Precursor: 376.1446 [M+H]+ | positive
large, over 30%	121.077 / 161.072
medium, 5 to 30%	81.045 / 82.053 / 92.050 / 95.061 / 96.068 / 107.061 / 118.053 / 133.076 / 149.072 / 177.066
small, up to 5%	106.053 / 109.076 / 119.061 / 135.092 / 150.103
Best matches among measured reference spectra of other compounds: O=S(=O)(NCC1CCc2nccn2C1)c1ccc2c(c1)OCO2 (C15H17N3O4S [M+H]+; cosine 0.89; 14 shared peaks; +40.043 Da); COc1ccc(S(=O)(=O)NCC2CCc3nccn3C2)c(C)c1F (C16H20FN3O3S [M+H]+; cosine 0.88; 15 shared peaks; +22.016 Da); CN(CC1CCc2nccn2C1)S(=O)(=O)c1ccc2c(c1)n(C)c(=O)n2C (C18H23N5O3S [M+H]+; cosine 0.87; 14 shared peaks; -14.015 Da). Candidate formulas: C17H21N5O3S (+2.2 ppm), C13H26FNO8S (+2.7 ppm), C13H29NO7S2 (-3.3 ppm), C18H22N3O4P (+6.7 ppm); 98 CHNOPSFCl formulas within 10 ppm. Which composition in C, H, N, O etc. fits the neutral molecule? C17H21N5O3S. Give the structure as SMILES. Cn1c(=O)n(C)c2cc(S(=O)(=O)NCC3CCc4nccn4C3)ccc21. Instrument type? Bruker timsTOF Pro 2. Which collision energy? 60 eV. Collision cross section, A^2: 191.8.
